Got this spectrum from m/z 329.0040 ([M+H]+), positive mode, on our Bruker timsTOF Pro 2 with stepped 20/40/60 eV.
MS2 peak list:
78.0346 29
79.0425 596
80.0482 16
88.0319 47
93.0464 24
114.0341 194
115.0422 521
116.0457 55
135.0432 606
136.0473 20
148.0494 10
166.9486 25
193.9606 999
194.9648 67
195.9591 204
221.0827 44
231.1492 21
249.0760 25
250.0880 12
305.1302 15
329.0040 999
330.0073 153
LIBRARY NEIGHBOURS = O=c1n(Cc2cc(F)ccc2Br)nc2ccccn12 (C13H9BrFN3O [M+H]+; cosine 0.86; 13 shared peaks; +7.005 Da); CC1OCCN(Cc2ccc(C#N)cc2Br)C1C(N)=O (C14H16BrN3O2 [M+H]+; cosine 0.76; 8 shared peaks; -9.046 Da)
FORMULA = C14H9BrN4O
PRECURSOR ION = C14H10BrN4O+
SMILES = N#Cc1ccc(Br)c(Cn2nc3ccccn3c2=O)c1
